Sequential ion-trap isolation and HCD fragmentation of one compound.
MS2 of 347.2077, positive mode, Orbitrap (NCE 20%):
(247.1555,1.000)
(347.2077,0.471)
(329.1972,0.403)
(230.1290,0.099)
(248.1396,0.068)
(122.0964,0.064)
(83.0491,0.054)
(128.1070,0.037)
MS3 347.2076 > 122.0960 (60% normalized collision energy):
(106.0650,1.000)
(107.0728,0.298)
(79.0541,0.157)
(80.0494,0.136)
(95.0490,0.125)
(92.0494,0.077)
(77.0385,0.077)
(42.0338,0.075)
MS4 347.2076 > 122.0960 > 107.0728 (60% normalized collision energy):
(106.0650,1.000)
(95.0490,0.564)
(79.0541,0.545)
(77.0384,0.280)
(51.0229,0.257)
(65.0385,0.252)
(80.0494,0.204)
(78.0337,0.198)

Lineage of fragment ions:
C18H27N4O3+ -(C10H15N3O3)-> C8H12N+ -(CH3)-> C7H9N+
Q: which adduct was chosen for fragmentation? [M+H]+. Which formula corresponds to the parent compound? C18H26N4O3. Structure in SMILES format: COc1ccnc(NCC23CC(NC(=O)C4CC4C)(C2)C(C)(C)O3)n1.
